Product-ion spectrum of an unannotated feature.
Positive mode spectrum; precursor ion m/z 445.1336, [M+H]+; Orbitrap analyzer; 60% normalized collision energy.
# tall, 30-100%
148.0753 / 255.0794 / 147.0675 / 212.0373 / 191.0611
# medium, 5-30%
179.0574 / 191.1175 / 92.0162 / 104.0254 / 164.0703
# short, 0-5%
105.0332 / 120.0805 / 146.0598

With [M+H]+ as the ion type, we get M = 445.1336 - 1.0073 = 444.1263.
Of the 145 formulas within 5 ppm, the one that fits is C21H21FN4O4S (-1.0 ppm, RDBE 13).
Interpreting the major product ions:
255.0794 C11H15N2O3S+, loss of C10H7FN2O
212.0373 C9H10NO3S+, loss of C12H12FN3O
164.0703 C9H10NO2+, loss of C12H12FN3O2S
148.0753 C9H10NO+, loss of C12H12FN3O3S
105.0332 C7H5O+, loss of C14H17FN4O3S; benzoyl
92.0162 C2H6NOS+, loss of C19H16FN3O3
Candidate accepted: c1(OCCNC(=O)c2ccc(S(=O)(=O)N(C)C)cc2)ccc(-c2ccc(F)cc2)nn1, C21H21FN4O4S.
